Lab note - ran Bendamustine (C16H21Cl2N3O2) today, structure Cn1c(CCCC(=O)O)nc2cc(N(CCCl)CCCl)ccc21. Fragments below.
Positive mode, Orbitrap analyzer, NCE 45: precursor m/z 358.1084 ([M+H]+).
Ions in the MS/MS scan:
340.0980 100
228.1135 83
304.1216 63
285.0799 23
246.1240 22
358.1082 18
240.1135 16
241.1214 16
